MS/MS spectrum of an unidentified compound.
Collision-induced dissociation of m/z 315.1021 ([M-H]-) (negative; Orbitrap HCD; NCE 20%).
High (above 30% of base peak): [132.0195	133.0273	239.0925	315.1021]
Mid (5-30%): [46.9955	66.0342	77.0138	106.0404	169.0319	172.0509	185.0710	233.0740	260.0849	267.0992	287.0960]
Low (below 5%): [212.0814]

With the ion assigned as [M-H]-, the free molecule has mass 315.1021 + 1.0073 = 316.1094.
Mass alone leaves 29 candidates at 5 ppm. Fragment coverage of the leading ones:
C11H14F2N6O3 -0.5 ppm, 64%
C16H17ClN4O +0.9 ppm, 84%
C15H17N4O2P +1.5 ppm, 81%
C14H13FN6O2 +3.1 ppm, 83%
C14H16N6OS -4.0 ppm, 98%
The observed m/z 46.9955 matches CH3S-, which is contained in C14H16N6OS and absent from C16H17ClN4O.
Chosen: C14H16N6OS. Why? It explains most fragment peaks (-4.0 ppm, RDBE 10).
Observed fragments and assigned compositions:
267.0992 C13H11N6O-, loss of methanethiol (CH4S)
212.0814 C10H8N6-, loss of C4H7OS
66.0342 C4H4N-, loss of C10H11N5OS
46.9955 CH3S-, loss of C13H12N6O
Observed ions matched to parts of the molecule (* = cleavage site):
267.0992 *CCC(C(=O)Nc1ccn2nnnc2c1)n1cccc1
66.0342 *n1cccc1
The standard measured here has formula C14H16N6OS and structure CSCCC(C(=O)Nc1ccn2nnnc2c1)n1cccc1.
